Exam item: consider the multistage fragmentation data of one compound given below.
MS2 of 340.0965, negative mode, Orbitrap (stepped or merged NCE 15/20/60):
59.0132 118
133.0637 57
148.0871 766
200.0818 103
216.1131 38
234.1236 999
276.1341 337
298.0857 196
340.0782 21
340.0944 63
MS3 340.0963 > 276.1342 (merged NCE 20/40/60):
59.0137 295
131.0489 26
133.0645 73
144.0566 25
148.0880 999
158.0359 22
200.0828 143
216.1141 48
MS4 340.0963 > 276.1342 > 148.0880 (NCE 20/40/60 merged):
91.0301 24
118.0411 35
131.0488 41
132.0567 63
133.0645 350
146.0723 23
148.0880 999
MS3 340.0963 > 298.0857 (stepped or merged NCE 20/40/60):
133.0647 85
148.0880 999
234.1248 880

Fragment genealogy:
C14H18N3O5S- -(O2S)-> C14H18N3O3- -(C6H8O3)-> C8H10N3-
C14H18N3O5S- -(C2H2O)-> C12H16N3O4S-
- What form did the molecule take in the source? [M-H]-
- What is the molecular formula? C14H19N3O5S
- What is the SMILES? CC(=O)OC(C)(C)C(=O)Nc1ccc2c(c1)N(C)S(=O)(=O)N2C
